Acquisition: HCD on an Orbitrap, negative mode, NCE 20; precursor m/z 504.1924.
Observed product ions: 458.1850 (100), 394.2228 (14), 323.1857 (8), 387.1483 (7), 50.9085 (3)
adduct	[M+HCOO]-
formula	C22H29N5O4S
smiles	CCNC(=O)Nc1ccc(-c2nc(N3CCOCC3C)c3c(n2)C(C)(C)S(=O)(=O)C3)cc1
